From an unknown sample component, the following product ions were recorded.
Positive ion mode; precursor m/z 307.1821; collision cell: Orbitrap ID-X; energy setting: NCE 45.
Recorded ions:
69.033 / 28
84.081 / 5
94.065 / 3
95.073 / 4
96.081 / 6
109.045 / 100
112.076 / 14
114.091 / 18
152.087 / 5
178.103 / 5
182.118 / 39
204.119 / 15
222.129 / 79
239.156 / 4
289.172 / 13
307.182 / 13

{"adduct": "[M+H]+", "neutral_mass": "306.1744", "diagnostic_ions": "109.045 = fluorobenzyl; 84.081 = tetrahydropyridinium (piperidine type)", "formula": "C17H23FN2O2", "rdbe": "7", "smiles": "C(c1cccc(F)c1)N1CCC(CO)C(NC(=O)C2CC2)C1"}
